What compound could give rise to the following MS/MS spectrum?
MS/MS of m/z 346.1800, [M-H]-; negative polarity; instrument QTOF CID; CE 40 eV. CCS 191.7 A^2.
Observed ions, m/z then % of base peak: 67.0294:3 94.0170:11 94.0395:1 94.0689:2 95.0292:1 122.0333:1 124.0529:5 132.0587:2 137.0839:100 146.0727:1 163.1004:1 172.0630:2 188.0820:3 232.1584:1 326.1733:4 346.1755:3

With [M-H]- as the ion type, we get M = 346.1800 + 1.0073 = 347.1873.
Only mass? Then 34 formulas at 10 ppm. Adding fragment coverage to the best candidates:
C16H22FN7O +0.8 ppm, 100%
C13H23F2N7O2 -2.5 ppm, 97%
C15H26FN3O5 +4.7 ppm, 97%
C16H27F2N3OS +8.6 ppm, 98%
C13H26FN7OS -8.9 ppm, 97%
Formula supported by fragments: C16H22FN7O, +0.8 ppm, RDBE 9.
Fragment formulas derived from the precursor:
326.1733 C16H20N7O-, loss of hydrogen fluoride (FH)
124.0529 C5H6N3O-, loss of C11H15FN4
67.0294 C3H3N2-, loss of C13H18FN5O
Which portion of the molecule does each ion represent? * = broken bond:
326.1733 *C1CC(CN(C)C(=O)c2cn[nH]c2)N(c2ccnc(N(C)C)n2)C1
124.0529 *N(C)C(=O)c1cn[nH]c1
67.0294 *c1cn[nH]c1
Solution: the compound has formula C16H22FN7O and SMILES N1(c2ccnc(N(C)C)n2)CC(F)CC1CN(C)C(=O)c1cn[nH]c1.
